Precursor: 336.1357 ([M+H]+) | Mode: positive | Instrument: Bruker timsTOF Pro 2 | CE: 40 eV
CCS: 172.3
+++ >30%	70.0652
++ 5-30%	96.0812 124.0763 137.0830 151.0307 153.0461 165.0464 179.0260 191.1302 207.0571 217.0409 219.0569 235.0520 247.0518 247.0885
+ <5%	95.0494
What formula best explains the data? C16H18FN3O4. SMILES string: COC(=O)Nc1cc(NC(=O)C2CC(=O)N(C3CC3)C2)ccc1F.
